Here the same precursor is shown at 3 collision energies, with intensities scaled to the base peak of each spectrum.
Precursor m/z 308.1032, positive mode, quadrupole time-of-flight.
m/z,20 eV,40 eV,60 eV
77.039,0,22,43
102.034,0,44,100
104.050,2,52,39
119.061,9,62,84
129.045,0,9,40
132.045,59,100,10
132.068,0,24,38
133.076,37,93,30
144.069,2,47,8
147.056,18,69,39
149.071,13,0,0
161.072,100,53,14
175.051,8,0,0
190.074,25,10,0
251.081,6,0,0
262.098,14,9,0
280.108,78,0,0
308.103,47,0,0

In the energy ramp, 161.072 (C9H9N2O+) starts as the base peak and 102.034 (C7H4N+) ends as it.
{"adduct": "[M+H]+", "fragments": "280.108 C16H14N3O2+, 262.098 C16H12N3O+, 190.074 C10H10N2O2+, 161.072 C9H9N2O+, 149.071 C8H9N2O+, 147.056 C8H7N2O+, 144.069 C9H8N2+, 133.076 C8H9N2+", "formula": "C17H13N3O3", "smiles": "C1(=O)CN(C(=O)COc2ccccc2C#N)c2ccccc2N1"}
